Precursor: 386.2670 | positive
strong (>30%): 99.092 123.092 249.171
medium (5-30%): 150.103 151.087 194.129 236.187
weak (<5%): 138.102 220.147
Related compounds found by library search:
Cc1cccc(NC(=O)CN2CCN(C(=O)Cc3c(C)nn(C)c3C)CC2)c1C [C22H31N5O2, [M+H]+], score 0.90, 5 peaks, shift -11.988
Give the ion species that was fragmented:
[M+H]+
Provide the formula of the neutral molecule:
C20H31N7O
Proposed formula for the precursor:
C20H32N7O+
Which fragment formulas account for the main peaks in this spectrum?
249.171 C13H21N4O+, 236.187 C12H22N5+, 151.087 C8H11N2O+, 123.092 C7H11N2+, 99.092 C5H11N2+
Which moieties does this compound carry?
amide, tertiary amine, piperazine, pyrazole
Best-matching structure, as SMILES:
c1(C)c(CC(=O)N2CCN(Cc3nnc4n3CCCCC4)CC2)c(C)nn1C
Which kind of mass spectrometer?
Bruker timsTOF Pro 2
Collision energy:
40 eV
Collision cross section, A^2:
185.2
